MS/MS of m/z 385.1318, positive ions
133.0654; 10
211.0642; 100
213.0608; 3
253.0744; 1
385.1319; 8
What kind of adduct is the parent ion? [M+H]+. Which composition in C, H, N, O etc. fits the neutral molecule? C21H21ClN2O3. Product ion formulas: 211.0642 C10H12ClN2O+; 133.0654 C9H9O+. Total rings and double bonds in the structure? 12. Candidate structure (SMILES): O=C(CC1CCOc2ccccc21)Nc1cc(N2CCCC2=O)ccc1Cl. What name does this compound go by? N-[2-chloro-5-(2-oxopyrrolidin-1-yl)phenyl]-2-(3,4-dihydro-2H-1-benzopyran-4-yl)acetamide. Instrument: Bruker timsTOF Pro 2. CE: 20 eV. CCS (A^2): 183.4.
